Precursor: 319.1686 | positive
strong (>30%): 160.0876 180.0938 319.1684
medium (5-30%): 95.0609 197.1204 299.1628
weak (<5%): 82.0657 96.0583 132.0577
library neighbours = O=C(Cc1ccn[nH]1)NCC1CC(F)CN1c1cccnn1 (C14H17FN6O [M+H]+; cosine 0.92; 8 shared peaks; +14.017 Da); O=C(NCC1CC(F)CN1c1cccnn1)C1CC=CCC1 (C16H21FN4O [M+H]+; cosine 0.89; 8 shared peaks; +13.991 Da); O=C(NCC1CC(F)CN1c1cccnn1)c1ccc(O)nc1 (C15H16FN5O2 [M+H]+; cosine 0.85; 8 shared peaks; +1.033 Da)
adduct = [M+H]+
candidate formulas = C22H22O2 (-2.1 ppm), C15H19FN6O (+2.8 ppm), C11H24F2N2O6 (+3.4 ppm); 33 CHNOPSFCl formulas within 10 ppm
formula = C15H19FN6O
precursor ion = C15H20FN6O+
name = N-{[(2S,4S)-4-fluoro-1-(pyridazin-3-yl)pyrrolidin-2-yl]methyl}-2-(1-methyl-1H-pyrazol-4-yl)acetamide
smiles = C1(F)CC(CNC(=O)Cc2cnn(C)c2)N(c2cccnn2)C1
instrument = Bruker timsTOF Pro 2
collision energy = stepped 20/40/60 eV
ccs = 173.8
